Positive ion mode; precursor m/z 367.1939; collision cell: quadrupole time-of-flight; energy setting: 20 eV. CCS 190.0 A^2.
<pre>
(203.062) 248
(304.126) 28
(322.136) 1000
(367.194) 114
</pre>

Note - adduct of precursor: [M+H]+. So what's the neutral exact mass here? 366.1856. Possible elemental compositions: C21H23FN4O (+2.8 ppm), C17H29ClF2N2O2 (-5.3 ppm), C16H30O9 (-6.4 ppm), C12H26F4N4O4 (-6.5 ppm); 52 CHNOPSFCl formulas within 10 ppm. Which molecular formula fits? C21H23FN4O. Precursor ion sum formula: C21H24FN4O+. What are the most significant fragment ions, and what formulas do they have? 322.136 C19H17FN3O+, 203.062 C11H8FN2O+. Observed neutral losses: C2H7N (dimethylamine or ethylamine) to 322.136. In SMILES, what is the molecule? Cc1nc2cc(F)cc(C(=O)NCC(c3ccccc3)N(C)C)c2nc1C.
